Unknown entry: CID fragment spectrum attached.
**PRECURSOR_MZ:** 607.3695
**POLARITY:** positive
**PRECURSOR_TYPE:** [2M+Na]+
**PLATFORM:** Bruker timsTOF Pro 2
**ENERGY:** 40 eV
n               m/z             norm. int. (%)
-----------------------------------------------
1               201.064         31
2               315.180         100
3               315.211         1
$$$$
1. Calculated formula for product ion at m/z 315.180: C15H24N4NaO2+
2. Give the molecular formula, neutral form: C15H24N4O2
3. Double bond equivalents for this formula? 6
4. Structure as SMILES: c1cc(C)n(C)c(=O)c1CNC(=O)NCC1CCCNC1
